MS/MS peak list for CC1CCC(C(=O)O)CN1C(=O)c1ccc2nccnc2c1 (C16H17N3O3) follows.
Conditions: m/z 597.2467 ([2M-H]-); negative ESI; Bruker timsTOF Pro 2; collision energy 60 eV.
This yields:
129.046 48
199.075 33
254.130 100
298.120 7
Collision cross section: 230.8
